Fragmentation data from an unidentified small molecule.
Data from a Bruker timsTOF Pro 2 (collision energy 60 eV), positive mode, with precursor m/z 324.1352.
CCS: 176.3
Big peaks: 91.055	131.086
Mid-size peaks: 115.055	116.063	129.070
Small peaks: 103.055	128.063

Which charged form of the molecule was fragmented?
[M+H]+
Best-fit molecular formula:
C18H17N3O3
Please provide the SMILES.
O=C(NCc1noc(-c2ccco2)n1)C1CCCc2ccccc21
